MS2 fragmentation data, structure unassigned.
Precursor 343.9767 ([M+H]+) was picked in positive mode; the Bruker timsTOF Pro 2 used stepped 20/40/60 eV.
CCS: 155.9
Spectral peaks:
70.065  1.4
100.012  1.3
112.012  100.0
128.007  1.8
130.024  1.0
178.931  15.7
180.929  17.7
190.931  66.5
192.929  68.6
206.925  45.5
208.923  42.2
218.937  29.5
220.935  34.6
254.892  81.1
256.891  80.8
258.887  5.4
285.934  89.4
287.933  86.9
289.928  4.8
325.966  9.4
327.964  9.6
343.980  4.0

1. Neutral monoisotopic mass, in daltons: 342.9689
2. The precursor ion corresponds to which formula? C10H13BrF2NO3S+
3. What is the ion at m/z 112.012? C6H2F2+
4. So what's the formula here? C10H12BrF2NO3S
5. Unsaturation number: 4
6. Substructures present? alcohol, sulfonamide, benzene ring, aryl fluoride, aryl bromide
7. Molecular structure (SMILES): CN(C(C)CO)S(=O)(=O)c1ccc(F)c(Br)c1F
8. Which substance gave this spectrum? 3-bromo-2,4-difluoro-N-(1-hydroxypropan-2-yl)-N-methylbenzene-1-sulfonamide
